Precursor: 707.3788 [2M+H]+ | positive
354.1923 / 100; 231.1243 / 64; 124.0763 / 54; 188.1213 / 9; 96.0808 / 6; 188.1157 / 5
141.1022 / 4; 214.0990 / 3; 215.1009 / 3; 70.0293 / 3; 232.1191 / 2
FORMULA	C19H23N5O2
SMILES	Cc1ccc(-n2cc(NC(=O)NC3CC(=O)N(C4CC4)C3)cn2)c(C)c1
INSTRUMENT	Bruker timsTOF Pro 2
COLLISION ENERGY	40 eV
CCS	270.4
